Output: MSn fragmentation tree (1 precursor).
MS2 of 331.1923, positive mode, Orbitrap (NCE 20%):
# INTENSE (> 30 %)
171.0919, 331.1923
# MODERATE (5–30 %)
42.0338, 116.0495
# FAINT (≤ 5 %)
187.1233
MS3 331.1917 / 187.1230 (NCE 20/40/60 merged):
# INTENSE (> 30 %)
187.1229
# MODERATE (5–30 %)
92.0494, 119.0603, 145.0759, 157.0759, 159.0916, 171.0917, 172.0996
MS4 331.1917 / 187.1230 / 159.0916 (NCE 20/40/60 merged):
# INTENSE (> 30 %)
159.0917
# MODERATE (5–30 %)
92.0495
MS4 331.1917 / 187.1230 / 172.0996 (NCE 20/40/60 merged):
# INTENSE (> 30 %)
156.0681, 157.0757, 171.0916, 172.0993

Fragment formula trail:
C21H23N4+, minus C9H8N2 gives C12H15N2+, minus C2H4 gives C10H11N2+
C21H23N4+, minus C9H8N2 gives C12H15N2+, minus CH3 gives C11H12N2+
{"adduct": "[M+H]+", "formula": "C21H22N4", "smiles": "N1(Cc2cccc(C#N)c2)CC(n2c(C(C)C)nc3ccccc32)C1"}
